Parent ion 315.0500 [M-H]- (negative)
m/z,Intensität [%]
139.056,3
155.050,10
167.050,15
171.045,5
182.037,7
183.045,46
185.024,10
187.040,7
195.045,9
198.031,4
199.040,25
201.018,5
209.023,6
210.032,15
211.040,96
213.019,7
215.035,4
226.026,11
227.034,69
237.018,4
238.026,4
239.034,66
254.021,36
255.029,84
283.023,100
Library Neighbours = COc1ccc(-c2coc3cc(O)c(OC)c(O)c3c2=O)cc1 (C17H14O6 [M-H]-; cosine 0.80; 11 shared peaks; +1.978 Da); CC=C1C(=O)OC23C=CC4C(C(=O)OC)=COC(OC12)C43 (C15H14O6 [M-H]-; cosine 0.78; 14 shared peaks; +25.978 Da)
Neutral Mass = 316.0583
Formula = C16H12O7
Fragments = 283.023 C15H7O6-, 255.029 C14H7O5-, 254.021 C14H6O5-, 239.034 C14H7O4-, 227.034 C13H7O4-, 211.040 C13H7O3-, 210.032 C13H6O3-, 199.040 C12H7O3-
Neutral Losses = CH4O (methanol) to 283.023
Class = Benzenoids > Anthracenes > Anthraquinones
Smiles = COCc1c(O)cc2c(c1O)C(=O)c1c(O)cc(O)cc1C2=O
Name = 1,3,6,8-tetrahydroxy-2-(methoxymethyl)anthracene-9,10-dione
Instrument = Orbitrap ID-X
Collision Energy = NCE 60%
